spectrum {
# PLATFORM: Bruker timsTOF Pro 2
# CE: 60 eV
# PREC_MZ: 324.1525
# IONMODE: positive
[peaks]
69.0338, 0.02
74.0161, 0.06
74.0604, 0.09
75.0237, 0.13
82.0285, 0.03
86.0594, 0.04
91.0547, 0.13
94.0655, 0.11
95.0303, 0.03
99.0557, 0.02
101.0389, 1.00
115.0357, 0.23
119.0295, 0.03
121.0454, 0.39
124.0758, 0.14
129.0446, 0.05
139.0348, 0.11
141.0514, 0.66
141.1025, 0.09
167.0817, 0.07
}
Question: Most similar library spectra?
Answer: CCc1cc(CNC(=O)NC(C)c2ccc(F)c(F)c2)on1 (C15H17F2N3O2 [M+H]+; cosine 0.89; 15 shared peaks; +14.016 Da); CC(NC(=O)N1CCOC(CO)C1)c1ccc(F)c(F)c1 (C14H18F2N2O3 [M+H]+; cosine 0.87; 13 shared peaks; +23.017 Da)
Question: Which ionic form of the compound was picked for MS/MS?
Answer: [M+H]+
Question: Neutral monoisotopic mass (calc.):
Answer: 323.1445
Question: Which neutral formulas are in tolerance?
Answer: C17H23FNO2P (+0.6 ppm), C16H19F2N3O2 (+2.1 ppm), C15H24ClF2NO2 (-3.5 ppm), C16H22FN3OS (-4.8 ppm), C19H18FN3O (+5.7 ppm); 34 CHNOPSFCl formulas within 10 ppm
Question: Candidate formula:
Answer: C16H19F2N3O2
Question: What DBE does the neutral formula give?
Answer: 8
Question: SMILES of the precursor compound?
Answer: CC(NC(=O)N1CC(NC(=O)C2CC2)C1)c1cccc(F)c1F
